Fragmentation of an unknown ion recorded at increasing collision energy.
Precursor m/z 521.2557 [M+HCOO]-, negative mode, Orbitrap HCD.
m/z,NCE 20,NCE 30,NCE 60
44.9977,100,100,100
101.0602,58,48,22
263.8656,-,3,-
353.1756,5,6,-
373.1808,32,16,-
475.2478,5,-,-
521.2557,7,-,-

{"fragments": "101.0602 C5H9O2-; 44.9977 CHO2-", "formula": "C27H37FO6", "name": "Betamethasone valerate", "smiles": "CCCCC(=O)OC1(C(=O)CO)C(C)CC2C3CCC4=CC(=O)C=CC4(C)C3(F)C(O)CC21C"}
